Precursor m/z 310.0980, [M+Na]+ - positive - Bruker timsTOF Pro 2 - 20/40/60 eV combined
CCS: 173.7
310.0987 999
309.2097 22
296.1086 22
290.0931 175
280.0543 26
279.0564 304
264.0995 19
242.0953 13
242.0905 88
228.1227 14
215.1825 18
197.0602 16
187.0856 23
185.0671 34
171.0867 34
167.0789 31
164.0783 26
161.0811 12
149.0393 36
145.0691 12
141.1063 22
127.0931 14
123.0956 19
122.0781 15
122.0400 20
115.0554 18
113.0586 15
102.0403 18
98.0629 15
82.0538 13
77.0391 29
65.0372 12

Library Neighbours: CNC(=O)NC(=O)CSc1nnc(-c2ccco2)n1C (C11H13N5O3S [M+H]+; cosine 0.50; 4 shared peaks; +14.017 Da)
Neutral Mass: 287.1081
Candidate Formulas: C13H19FNO3P (+0.4 ppm), C15H17N3OS (-1.6 ppm), C12H15F2N3O3 (+2.2 ppm), C8H22N3O4PS (+6.7 ppm); 28 CHNOPSFCl formulas within 10 ppm
Formula: C12H15F2N3O3
Fragments: 290.0931 C12H14FN3NaO3+; 279.0564 C11H10F2N2NaO3+; 242.0905 C11H13N3NaO2+; 149.0393 C9H6FO+
Diagnostic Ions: 77.0391 = phenyl
Smiles: CNC(=O)NC(=O)CNc1cccc(OC(F)F)c1C
